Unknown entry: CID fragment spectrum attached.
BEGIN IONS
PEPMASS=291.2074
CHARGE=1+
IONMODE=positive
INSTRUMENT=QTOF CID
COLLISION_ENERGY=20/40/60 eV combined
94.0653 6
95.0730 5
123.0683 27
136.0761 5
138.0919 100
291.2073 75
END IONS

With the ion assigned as [M+H]+, the free molecule has mass 291.2074 - 1.0073 = 290.2001.
Accurate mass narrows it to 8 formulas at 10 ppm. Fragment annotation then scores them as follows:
C10H26N8S 0.0 ppm, 7%
C17H26N2O2 +2.4 ppm, 100%
C12H27ClN6 +5.3 ppm, 3%
C10H23FN8O +7.7 ppm, 97%
best_formula=C17H26N2O2 ppm_error=+2.4 rdbe=6
Main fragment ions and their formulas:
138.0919 C8H12NO+, loss of C9H15NO
136.0761 C8H10NO+, loss of C9H17NO
123.0683 C7H9NO+, loss of C10H18NO
95.0730 C6H9N+, loss of C11H18NO2
94.0653 C6H8N+, loss of C11H19NO2
Observed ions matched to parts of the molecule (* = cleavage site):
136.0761 *Oc1ccc(C)nc1CC
95.0730 *NC1CCCCC1*
Identified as CCc1nc(C)ccc1OCC(=O)NC1CCCCC1C (molecular formula C17H26N2O2).
